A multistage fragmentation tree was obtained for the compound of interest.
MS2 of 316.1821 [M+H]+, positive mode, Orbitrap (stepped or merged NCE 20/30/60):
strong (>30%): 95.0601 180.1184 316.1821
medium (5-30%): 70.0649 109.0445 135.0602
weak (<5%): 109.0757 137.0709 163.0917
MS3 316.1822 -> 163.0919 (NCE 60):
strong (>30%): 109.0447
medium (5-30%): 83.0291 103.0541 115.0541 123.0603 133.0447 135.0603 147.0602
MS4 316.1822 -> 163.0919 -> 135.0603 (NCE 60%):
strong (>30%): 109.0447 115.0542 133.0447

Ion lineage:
C18H23FN3O+ -(C7H11N3O)-> C11H12F+ -(C2H4)-> C9H8F+
Formula: C18H22FN3O
Smiles: Cn1cc(CCC(=O)N2CCCC2Cc2cccc(F)c2)cn1
